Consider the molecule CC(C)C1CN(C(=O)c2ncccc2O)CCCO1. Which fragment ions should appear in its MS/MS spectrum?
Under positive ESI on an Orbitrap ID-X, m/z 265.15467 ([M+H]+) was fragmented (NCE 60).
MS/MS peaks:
(44.04935,29.7)
(58.06494,10.4)
(69.06964,7.9)
(70.06491,5.5)
(112.03916,100.0)
(121.03959,5.7)
(140.03426,42.2)
(151.05031,8.6)
